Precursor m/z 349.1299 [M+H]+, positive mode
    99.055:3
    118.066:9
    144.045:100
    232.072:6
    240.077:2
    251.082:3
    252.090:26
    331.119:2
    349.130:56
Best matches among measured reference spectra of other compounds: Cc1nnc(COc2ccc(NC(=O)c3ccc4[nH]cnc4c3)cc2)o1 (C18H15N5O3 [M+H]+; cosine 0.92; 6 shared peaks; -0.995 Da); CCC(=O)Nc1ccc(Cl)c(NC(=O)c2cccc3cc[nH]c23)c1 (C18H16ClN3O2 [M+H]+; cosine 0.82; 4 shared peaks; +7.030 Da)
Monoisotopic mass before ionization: 348.1222
Composition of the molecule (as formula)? C19H16N4O3
Identify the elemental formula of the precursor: C19H17N4O3+
Annotation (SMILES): Cc1nnc(COc2ccc(NC(=O)c3ccc4cc[nH]c4c3)cc2)o1
MS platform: Bruker timsTOF Pro 2
Collision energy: 20 eV
CCS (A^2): 190.6
